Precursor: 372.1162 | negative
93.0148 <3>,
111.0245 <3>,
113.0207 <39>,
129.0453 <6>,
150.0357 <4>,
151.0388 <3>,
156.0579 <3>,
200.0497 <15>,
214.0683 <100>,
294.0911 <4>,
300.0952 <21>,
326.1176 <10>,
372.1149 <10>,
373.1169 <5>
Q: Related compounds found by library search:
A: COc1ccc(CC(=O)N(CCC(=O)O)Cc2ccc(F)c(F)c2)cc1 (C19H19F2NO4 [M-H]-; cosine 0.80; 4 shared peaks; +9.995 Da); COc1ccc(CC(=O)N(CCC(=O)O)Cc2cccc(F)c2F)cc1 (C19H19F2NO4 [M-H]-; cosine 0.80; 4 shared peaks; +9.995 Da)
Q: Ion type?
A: [M-H]-
Q: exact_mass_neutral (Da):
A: 373.1238
Q: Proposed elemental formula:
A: C19H17F2N3O3
Q: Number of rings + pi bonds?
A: 12
Q: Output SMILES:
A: O=C(O)CCN(Cc1cccc(F)c1F)C(=O)Cc1c[nH]c2ncccc12
Q: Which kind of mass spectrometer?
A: Bruker timsTOF Pro 2
Q: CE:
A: 20/40/60 eV combined
Q: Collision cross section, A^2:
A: 189.3
